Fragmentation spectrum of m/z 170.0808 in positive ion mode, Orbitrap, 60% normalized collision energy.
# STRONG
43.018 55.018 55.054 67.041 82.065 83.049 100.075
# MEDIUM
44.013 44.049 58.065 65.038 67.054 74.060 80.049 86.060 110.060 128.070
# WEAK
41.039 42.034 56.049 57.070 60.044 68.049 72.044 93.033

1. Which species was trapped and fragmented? [M+H-H2O]+
2. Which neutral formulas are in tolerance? C8H13NO4 (-2.0 ppm)
3. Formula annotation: C8H13NO4
4. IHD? 3
5. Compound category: Keto acids and derivatives / Medium-chain keto acids and derivatives
6. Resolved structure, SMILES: CC(NC(C)=O)C(=O)CCC(=O)O
7. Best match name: Alaremycin 2
